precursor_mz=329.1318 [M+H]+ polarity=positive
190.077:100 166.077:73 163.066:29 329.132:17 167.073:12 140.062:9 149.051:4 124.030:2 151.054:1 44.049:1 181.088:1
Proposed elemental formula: C16H14F2N6. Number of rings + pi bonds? 12. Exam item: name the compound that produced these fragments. 6-fluoro-4-[4-(5-fluoropyrimidin-2-yl)piperazin-1-yl]quinazoline. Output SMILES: c1(F)cnc(N2CCN(c3ncnc4ccc(F)cc34)CC2)nc1. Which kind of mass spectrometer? Orbitrap ID-X. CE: 45% (normalized).
